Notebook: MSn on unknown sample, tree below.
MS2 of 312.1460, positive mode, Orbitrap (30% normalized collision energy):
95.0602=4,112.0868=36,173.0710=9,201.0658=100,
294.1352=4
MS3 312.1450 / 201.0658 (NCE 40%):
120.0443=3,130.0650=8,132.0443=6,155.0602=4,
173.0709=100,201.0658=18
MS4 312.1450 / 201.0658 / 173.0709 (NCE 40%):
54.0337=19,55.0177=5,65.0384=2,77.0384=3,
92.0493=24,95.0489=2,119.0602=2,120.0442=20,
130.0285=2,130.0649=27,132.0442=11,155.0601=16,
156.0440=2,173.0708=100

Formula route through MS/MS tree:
C16H18N5O2+, minus C5H9N3 gives C11H9N2O2+, minus CO gives C10H9N2O+
Q: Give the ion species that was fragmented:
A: [M+H]+
Q: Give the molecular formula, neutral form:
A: C16H17N5O2
Q: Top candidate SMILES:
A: Cc1n[nH]c(C)c1NC(=O)CCc1nc(=O)c2ccccc2[nH]1
